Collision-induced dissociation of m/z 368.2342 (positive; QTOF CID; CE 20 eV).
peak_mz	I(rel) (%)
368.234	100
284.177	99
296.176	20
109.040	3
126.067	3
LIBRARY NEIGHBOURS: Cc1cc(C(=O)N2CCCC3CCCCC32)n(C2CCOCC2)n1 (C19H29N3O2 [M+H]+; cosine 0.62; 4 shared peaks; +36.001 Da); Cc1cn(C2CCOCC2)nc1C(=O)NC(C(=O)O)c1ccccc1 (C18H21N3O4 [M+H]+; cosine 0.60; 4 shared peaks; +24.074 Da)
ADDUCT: [M+H]+
FORMULA: C22H29N3O2
RDBE: 10
SMILES: Cc1cc(C(=O)NCC2CCCC2c2ccccc2)n(C2CCOCC2)n1
